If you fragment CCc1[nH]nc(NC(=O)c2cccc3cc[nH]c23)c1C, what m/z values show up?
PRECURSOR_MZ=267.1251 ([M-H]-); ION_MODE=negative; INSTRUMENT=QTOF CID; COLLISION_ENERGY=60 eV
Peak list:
141.046; 100% = C9H5N2-
116.051; 96% = C8H6N-
114.035; 58% = C8H4N-
135.044; 55% = C6H5N3O-
150.067; 31% = C7H8N3O-
115.043; 23% = C8H5N-
124.089; 11% = C6H10N3-
119.049; 3%
CCS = 163.0
